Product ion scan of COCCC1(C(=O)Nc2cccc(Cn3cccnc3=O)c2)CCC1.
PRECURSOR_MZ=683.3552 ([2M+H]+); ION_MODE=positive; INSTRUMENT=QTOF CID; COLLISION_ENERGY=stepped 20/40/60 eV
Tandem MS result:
[113.0967,95] C7H13O+|[120.0812,114]|[141.0917,297] C8H13O2+|[188.1075,87] C12H14NO+|[216.1138,169]|[216.1378,187] C14H18NO+|[246.1499,449] C15H20NO2+|[342.1815,1000] C19H24N3O3+
CCS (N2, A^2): 263.6
